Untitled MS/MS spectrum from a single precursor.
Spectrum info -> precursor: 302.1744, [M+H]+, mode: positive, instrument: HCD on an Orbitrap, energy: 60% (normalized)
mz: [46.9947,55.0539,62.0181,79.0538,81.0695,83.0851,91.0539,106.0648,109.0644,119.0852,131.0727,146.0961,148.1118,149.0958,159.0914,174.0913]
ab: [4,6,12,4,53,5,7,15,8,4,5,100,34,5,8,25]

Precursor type [M+H]+; M(neutral) = 302.1744 - 1.0073 = 301.1671 Da.
Formula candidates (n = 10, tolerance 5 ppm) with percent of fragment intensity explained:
C12H24N5O2P +1.2 ppm, 83%
C16H25F2NS -1.5 ppm, 85%
C18H23NO3 -2.2 ppm, 92%
C11H20FN7O2 +2.9 ppm, 83%
C11H23N7OS -4.5 ppm, 89%
Given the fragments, C18H23NO3 is the most plausible formula (-2.2 ppm; RDBE 8).
My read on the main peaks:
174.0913 C11H12NO+, loss of C7H12O2
148.1118 C10H14N+, loss of C8H10O3
146.0961 C10H12N+, loss of C8H12O3
106.0648 C7H8N+, loss of C11H16O3
81.0695 C6H9+, loss of C12H15NO3
Here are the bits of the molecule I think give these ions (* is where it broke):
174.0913 *C(=O)Nc1ccc2c(c1)CCCC2
148.1118 *Nc1ccc2c(c1)CCCC2
146.0961 *Nc1ccc2c(c1)CCCC2
81.0695 *C1CCCCC1*
Conclusion: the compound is O=C(O)C1CCCCC1C(=O)Nc1ccc2c(c1)CCCC2, formula C18H23NO3.
